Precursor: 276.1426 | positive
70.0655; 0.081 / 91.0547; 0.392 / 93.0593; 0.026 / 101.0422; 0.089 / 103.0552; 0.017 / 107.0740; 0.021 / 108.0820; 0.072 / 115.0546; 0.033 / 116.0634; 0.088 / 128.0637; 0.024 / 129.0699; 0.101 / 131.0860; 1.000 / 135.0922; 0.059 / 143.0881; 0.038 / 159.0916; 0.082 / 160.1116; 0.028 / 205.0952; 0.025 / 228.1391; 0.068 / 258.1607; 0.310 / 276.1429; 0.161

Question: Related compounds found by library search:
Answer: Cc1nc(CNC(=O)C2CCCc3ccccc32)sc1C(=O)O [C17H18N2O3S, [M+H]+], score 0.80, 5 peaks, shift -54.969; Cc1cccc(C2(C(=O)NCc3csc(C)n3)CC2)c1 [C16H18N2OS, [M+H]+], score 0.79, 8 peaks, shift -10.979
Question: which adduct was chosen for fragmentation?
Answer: [M+H-H2O]+
Question: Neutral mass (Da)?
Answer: 293.1449
Question: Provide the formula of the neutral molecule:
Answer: C16H23NO2S
Question: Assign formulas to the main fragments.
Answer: 131.0860 C10H11+; 129.0699 C10H9+; 116.0634 C9H8+; 101.0422 C5H9S+; 91.0547 C7H7+
Question: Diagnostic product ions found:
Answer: 91.0547 = benzyl/tropylium
Question: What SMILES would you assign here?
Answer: CSCC(C)(O)CNC(=O)C1CCCc2ccccc21
Question: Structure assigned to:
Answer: N-[2-hydroxy-2-methyl-3-(methylsulfanyl)propyl]-1,2,3,4-tetrahydronaphthalene-1-carboxamide
Question: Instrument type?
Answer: Bruker timsTOF Pro 2
Question: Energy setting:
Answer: 20/40/60 eV combined
Question: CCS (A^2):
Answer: 167.3
